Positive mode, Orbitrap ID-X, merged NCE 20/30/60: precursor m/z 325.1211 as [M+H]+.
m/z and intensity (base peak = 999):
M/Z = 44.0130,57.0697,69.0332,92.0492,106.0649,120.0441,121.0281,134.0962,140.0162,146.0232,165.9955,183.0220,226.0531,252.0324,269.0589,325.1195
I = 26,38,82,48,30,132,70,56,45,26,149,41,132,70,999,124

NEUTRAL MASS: 324.1144
FORMULA: C15H20N2O4S
FRAGMENTS: 269.0589 C11H13N2O4S+; 226.0531 C10H12NO3S+; 165.9955 C7H4NO2S+; 120.0441 C7H6NO+; 69.0332 C4H5O+
SMILES: CC1CS(=O)(=O)N(c2ccc(C(=O)NC(C)(C)C)cc2)C1=O
